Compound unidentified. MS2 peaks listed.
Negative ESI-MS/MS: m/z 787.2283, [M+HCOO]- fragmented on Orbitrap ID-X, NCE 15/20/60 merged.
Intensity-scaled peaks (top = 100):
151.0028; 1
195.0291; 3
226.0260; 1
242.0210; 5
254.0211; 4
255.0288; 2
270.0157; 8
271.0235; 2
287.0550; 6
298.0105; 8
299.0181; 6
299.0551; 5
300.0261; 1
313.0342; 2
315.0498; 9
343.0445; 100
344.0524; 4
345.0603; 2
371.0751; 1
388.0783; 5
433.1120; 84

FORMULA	C33H42O19
CLASS	Flavonoid glycosides
GROUPS	phenol, alcohol, glycoside, benzene ring
SMILES	C1(C)OC(OCC2OC(Oc3c(-c4ccc(OCCO)c(OCCO)c4)oc4cc(OCCO)cc(O)c4c3=O)C(O)C(O)C2O)C(O)C(O)C1O
NAME	Troxerutin
